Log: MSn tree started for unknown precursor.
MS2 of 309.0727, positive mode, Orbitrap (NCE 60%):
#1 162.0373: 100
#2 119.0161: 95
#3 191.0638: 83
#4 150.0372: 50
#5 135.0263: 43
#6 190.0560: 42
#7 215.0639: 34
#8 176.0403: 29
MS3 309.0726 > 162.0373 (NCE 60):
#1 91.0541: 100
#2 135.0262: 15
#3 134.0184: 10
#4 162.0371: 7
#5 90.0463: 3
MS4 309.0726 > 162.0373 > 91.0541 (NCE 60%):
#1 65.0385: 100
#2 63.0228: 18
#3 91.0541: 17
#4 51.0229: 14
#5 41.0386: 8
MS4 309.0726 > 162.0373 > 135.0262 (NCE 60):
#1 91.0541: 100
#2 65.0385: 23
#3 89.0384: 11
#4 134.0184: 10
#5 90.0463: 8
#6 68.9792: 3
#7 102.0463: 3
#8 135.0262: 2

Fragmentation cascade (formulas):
C14H17N2O2S2+ -(C5H9NO2S)-> C9H8NS+ -(CHN)-> C8H7S+
Selected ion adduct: [M+H]+
What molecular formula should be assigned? C14H16N2O2S2
What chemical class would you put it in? Amines
Propose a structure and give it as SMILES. CN(c1nc(-c2ccccc2)cs1)C1CCS(=O)(=O)C1
